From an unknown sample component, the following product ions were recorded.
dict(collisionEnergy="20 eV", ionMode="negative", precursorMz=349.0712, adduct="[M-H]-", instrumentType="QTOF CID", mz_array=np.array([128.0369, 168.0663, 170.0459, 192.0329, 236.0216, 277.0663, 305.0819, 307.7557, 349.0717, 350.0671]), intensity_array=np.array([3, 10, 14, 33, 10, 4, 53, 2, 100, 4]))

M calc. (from [M-H]-): 349.0712 + 1.0073 = 350.0785 Da
Of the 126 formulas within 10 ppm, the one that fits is C15H15ClN4O4 (+0.8 ppm, RDBE 10).
Going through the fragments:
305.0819 C14H14ClN4O2-, loss of carbon dioxide (CO2)
192.0329 C9H7ClN3-, loss of C6H7NO4
128.0369 C5H6NO3-, loss of C10H8ClN3O
Product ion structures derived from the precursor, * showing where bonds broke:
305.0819 *C1COCCN1C(=O)c1nnn(-c2ccccc2Cl)c1C
192.0329 *c1nnn(-c2ccccc2Cl)c1C
128.0369 *N1CCOCC1C(=O)O
It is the C15H15ClN4O4 compound drawn as Cc1c(C(=O)N2CCOCC2C(=O)O)nnn1-c1ccccc1Cl.
